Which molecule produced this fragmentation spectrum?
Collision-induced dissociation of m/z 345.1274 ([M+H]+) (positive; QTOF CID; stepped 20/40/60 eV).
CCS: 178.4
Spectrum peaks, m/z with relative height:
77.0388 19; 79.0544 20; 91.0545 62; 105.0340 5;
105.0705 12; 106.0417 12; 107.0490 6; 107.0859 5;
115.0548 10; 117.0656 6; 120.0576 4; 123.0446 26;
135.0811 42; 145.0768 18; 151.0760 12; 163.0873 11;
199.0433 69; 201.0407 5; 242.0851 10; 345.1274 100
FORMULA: C18H20N2O3S
SMILES: CCOc1ccc(S(=O)(=O)N2CCN=C2c2ccccc2)cc1C
